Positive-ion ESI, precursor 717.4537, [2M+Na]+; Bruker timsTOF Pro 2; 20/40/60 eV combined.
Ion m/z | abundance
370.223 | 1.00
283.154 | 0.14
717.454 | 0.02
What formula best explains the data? C18H29N5O2
Q: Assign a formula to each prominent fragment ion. 283.154 C14H20N4NaO+
Best-matching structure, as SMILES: CN(C)C(=O)CC1(O)CCCN(Cc2nnc(C3CC3)n2C2CC2)C1
Substance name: 2-{1-[(4,5-dicyclopropyl-4H-1,2,4-triazol-3-yl)methyl]-3-hydroxypiperidin-3-yl}-N,N-dimethylacetamide
